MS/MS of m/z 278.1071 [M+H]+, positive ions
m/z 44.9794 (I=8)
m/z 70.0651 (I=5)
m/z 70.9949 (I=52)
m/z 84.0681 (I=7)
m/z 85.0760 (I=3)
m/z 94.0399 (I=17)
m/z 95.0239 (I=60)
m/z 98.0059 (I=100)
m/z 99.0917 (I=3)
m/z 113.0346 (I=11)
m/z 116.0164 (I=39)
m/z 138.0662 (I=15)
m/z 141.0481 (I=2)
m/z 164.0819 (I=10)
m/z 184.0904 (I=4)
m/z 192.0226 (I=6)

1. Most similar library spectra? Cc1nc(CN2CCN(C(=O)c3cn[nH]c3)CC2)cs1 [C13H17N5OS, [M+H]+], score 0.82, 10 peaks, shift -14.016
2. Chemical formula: C12H15N5OS
3. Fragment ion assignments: 164.0819 C8H10N3O+; 138.0662 C6H8N3O+; 98.0059 C4H4NS+; 95.0239 C4H3N2O+; 94.0399 C4H4N3+
4. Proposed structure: O=C(c1ccn[nH]1)N1CCN(Cc2cscn2)CC1
5. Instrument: Orbitrap ID-X
6. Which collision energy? 60% (normalized)
